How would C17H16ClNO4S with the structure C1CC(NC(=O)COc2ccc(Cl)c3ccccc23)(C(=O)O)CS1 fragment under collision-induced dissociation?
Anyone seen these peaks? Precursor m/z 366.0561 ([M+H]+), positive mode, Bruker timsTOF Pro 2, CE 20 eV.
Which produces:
102.038 ... 0.56
114.036 ... 0.08
132.049 ... 0.03
142.032 ... 0.03
143.038 ... 0.04
144.045 ... 0.03
148.041 ... 0.12
148.056 ... 0.04
156.056 ... 0.05
160.043 ... 0.17
186.130 ... 0.04
191.026 ... 0.24
202.088 ... 0.03
286.092 ... 0.04
320.051 ... 1.00
Ion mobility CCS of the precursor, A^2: 181.6
